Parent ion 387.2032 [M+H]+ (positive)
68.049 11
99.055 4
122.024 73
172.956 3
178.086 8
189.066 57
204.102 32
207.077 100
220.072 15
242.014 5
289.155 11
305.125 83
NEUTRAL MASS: 386.1954
CANDIDATE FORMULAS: C17H35FO4S2 (-0.4 ppm), C12H28ClFN8O3 (+0.6 ppm), C20H26N4O4 (+1.3 ppm), C18H28F2N4OS (+1.9 ppm); 40 CHNOPSFCl formulas within 5 ppm
FORMULA: C20H26N4O4
FRAGMENTS: 305.125 C14H17N4O4+; 207.077 C10H11N2O3+; 122.024 C6H4NO2+
NAME: (3R,5R)-1-[2-(cyclohexyloxy)pyridine-4-carbonyl]-5-(5-ethyl-1,3,4-oxadiazol-2-yl)pyrrolidin-3-ol
SMILES: CCc1nnc(C2CC(O)CN2C(=O)c2ccnc(OC3CCCCC3)c2)o1
INSTRUMENT: Orbitrap ID-X
COLLISION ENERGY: 30% (normalized)
